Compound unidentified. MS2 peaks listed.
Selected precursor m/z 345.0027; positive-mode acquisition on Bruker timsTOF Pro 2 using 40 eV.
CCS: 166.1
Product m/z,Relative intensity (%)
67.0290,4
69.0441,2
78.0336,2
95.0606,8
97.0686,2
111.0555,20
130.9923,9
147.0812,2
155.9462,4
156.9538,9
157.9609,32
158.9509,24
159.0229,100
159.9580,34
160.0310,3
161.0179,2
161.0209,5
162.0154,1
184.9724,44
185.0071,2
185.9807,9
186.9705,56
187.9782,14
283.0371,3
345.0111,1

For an [M+H]+ ion, the uncharged species has mass 345.0027 - 1.0073 = 343.9954 Da.
Allowing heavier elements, C11H13BrN4O2S fits at +3.4 ppm (RDBE 7).
Key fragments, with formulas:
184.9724 C6H6BrN2+, loss of C5H8N2O2S
159.0229 C5H7N2O2S+, loss of C6H7BrN2
157.9609 C5H5BrN+, loss of C6H9N3O2S
156.9538 C5H4BrN+, loss of C6H10N3O2S
130.9923 C3H3N2O2S+, loss of C8H11BrN2
Give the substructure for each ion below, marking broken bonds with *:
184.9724 *N(C)c1cc(Br)ccn1
159.0229 *S(=O)(=O)c1cnn(CC)c1
157.9609 *c1cc(Br)ccn1
156.9538 *c1cc(Br)ccn1
Our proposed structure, CCn1cc(S(=O)(=O)N(C)c2cc(Br)ccn2)cn1, matches the formula C11H13BrN4O2S.
